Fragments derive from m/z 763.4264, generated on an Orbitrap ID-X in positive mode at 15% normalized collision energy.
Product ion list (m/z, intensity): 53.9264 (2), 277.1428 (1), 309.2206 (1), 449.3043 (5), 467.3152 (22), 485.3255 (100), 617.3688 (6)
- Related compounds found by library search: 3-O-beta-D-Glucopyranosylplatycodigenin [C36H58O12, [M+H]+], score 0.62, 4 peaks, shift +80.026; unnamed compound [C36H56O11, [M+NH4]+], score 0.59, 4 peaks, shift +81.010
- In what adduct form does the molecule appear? [M+H]+
- Enter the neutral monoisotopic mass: 762.4190
- Predicted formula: C41H62O13
- Product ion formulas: 617.3688 C35H53O9+; 485.3255 C30H45O5+; 467.3152 C30H43O4+
- Neutral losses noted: C6H10O4 (an anhydro-deoxyhexose) to 617.3688
- What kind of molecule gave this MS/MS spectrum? Lipids and lipid-like molecules > Steroids and steroid derivatives
- Anyone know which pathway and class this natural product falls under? Terpenoids; Triterpenoids; Cucurbitane triterpenoids
- Structure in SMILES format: CC(C)C1=CC(=O)C(C)(C2C(O)CC3(C)C4CC=C5C(CCC(OC6OCC(O)C(O)C6OC6OC(C)C(O)C(O)C6O)C5(C)C)C4(C)C(=O)CC23C)O1
- Name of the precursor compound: Picfeltarraenin IA
- Where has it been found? Picria felterrae
